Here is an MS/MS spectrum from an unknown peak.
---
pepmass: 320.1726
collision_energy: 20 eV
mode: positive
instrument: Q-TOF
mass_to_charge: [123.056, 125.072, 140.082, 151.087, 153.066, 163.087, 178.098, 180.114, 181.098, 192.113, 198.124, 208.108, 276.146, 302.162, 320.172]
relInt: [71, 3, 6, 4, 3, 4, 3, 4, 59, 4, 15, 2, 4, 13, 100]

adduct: [M+H]+
formula: C15H21N5O3
smiles: CCn1cc(OC2COCC2NC(=O)c2n[nH]c(C)c2C)cn1
